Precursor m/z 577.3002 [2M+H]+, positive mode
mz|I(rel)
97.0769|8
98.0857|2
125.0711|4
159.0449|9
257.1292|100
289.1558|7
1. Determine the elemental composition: C16H20N2O3
2. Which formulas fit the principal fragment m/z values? 289.1558 C16H21N2O3+, 257.1292 C15H17N2O2+, 159.0449 C10H7O2+, 125.0711 C6H9N2O+, 97.0769 C5H9N2+
3. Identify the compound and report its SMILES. COCc1c(C(=O)N2CCNCC2C)oc2ccccc12
4. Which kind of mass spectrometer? Bruker timsTOF Pro 2
5. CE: 40 eV
6. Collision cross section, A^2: 238.2
